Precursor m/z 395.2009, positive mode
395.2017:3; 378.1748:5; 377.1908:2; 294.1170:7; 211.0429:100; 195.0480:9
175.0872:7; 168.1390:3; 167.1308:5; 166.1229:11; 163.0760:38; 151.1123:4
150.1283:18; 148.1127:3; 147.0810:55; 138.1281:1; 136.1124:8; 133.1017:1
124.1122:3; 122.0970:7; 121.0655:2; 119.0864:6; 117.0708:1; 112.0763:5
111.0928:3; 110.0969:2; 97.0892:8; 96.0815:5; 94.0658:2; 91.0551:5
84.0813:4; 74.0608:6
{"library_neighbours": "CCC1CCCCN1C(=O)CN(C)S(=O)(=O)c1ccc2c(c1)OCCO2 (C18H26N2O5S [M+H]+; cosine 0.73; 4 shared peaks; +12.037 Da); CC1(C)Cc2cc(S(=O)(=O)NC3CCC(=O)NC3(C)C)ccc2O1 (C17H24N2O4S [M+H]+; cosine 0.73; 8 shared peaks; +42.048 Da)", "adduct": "[M+H]+", "candidate_formulas": "C13H27F5N6S (-0.5 ppm), C18H35O5PS (-1.7 ppm), C20H30N2O4S (+2.5 ppm), C16H32FN4O2PS (-8.0 ppm); 83 CHNOPSFCl formulas within 10 ppm", "formula": "C20H30N2O4S", "precursor_ion": "C20H31N2O4S+", "fragments": "211.0429 C10H11O3S+, 150.1283 C10H16N+, 147.0810 C10H11O+", "smiles": "O=S(=O)(c1ccc2c(c1)CC(C)(C)O2)N1CCCCC1C1CC(N)CCO1", "instrument": "Bruker timsTOF Pro 2", "collision_energy": "40 eV", "ccs": "200.2"}
